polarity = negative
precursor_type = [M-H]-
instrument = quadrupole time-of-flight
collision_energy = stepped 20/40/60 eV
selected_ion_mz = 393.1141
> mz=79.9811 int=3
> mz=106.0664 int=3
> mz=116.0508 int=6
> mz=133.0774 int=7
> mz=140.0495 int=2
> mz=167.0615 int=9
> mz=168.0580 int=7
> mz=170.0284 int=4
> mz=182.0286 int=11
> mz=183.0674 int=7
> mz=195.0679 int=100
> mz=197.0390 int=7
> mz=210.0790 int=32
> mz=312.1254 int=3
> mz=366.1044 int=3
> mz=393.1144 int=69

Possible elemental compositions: C19H18N6O2S (+0.5 ppm), C18H20ClF5N2 (-5.4 ppm), C20H23ClO6 (+7.8 ppm), C14H16ClFN10O (+8.3 ppm); 174 CHNOPSFCl formulas within 10 ppm
What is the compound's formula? C19H18N6O2S
Q: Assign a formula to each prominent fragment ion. 210.0790 C11H8N5-, 197.0390 C8H9N2O2S-, 195.0679 C11H7N4-, 182.0286 C8H8NO2S-, 116.0508 C8H6N-
Best-matching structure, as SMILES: Cc1cc(S(N)(=O)=O)ccc1CNc1ccc2nnc(-c3ccccc3)n2n1
